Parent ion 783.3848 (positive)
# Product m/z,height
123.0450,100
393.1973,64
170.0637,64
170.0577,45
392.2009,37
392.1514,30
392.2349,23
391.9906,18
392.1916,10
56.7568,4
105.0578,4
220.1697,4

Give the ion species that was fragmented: [2M+H]+. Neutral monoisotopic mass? 391.1896. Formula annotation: C23H25N3O3. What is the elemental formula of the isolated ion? C46H51N6O6+. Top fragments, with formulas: 123.0450 C7H7O2+; 105.0578 C7H7N+. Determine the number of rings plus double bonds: 13. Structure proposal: Cc1cc(C(=O)NC2CCN(C(=O)c3cc4ccccc4nc3C)CC2)c(C)o1. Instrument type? Bruker timsTOF Pro 2. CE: 60 eV. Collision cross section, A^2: 289.0.
